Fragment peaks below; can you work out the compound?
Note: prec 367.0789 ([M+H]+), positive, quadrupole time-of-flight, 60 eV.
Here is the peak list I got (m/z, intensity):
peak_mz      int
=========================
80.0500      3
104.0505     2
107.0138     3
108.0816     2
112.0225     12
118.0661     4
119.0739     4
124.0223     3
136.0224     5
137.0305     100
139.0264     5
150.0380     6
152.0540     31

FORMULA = C16H18N2O4S2
SMILES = Cc1csc(C2(NS(=O)(=O)c3cccc4c3OCCO4)CCC2)n1
